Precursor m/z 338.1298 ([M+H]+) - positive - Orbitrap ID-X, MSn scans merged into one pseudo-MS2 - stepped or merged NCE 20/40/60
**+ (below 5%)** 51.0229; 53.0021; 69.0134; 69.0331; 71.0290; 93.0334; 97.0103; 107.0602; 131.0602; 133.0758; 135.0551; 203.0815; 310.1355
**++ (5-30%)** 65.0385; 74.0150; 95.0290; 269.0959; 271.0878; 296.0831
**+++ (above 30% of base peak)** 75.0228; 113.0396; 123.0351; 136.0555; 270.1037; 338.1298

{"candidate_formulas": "C12H24N3O4PS (0.0 ppm), C19H16FN3O2 (-0.4 ppm), C10H22ClF2N3O5 (+2.7 ppm), C12H13F2N9O (+4.2 ppm); 31 CHNOPSFCl formulas within 5 ppm", "formula": "C19H16FN3O2", "smiles": "Cc1nc2ccc(NC(=O)C3CC3)cc2c(=O)n1-c1ccc(F)cc1"}
